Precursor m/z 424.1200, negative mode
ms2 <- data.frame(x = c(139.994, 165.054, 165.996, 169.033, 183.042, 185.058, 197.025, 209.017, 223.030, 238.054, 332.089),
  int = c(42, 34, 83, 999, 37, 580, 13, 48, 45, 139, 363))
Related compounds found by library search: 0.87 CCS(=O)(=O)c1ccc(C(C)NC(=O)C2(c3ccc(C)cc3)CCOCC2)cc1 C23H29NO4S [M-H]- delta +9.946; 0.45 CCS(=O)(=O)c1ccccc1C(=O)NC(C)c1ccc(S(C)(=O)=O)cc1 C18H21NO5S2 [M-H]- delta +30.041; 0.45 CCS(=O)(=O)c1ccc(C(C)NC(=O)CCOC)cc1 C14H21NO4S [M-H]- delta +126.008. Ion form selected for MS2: [M-H]-. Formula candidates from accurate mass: C21H22F3NO3S (+0.1 ppm), C24H21F2NO2S (+2.8 ppm), C23H21ClFN3O2 (-7.9 ppm), C14H16F5N7O3 (+8.9 ppm); 205 CHNOPSFCl formulas within 10 ppm. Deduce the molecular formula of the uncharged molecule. C21H22F3NO3S. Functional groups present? amide; sulfone; benzene ring; trifluoromethyl. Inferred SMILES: CCS(=O)(=O)c1ccc(C(C)NC(=O)C2(c3ccc(C(F)(F)F)cc3)CC2)cc1. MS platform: Bruker timsTOF Pro 2. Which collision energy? 40 eV. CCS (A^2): 204.0.
